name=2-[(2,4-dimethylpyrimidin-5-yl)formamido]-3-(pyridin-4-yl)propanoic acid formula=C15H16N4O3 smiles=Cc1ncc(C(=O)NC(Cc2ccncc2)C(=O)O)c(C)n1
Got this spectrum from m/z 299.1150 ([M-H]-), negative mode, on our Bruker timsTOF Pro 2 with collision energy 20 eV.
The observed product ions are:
92.050 372 C6H6N-
104.050 197 C7H6N-
107.061 146 C6H7N2-
148.041 919 C8H6NO2-
150.067 732 C7H8N3O-
162.067 78 C8H8N3O-
255.125 936 C14H15N4O-
299.115 999 C15H15N4O3-
CCS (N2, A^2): 172.1
